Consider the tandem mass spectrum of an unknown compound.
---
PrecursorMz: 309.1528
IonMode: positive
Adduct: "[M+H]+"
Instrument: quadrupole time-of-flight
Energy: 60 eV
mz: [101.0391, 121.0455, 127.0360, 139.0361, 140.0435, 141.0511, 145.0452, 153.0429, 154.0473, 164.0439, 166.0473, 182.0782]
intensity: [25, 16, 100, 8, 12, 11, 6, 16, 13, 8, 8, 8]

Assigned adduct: [M+H]+. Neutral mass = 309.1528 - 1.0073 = 308.1455 Da.
How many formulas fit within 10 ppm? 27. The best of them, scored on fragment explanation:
C10H24N6OS2 +0.7 ppm, 63%
C10H16N10O2 -0.8 ppm, 84%
C15H18F2N4O +2.1 ppm, 93%
C9H20N6O6 +3.5 ppm, 73%
C8H15F3N10 +7.1 ppm, 82%
Assigned: C15H18F2N4O; ppm error +2.1; rings + double bonds 8.
Observed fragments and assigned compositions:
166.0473 C9H6F2N+, loss of C6H13N3O
154.0473 C8H6F2N+, loss of C7H13N3O
141.0511 C8H7F2+, loss of C7H12N4O
140.0435 C8H6F2+, loss of C7H13N4O
139.0361 C8H5F2+, loss of C7H14N4O
127.0360 C7H5F2+, loss of C8H14N4O
101.0391 C8H5+, loss of C7H14F2N4O
Give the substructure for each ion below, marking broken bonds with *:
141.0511 *CC(*)c1ccc(F)cc1F
140.0435 *CC(*)c1ccc(F)cc1F
139.0361 *CC(*)c1ccc(F)cc1F
127.0360 *C(*)c1ccc(F)cc1F
Formula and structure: C15H18F2N4O; CCn1nncc1CN1CCOC(c2ccc(F)cc2F)C1
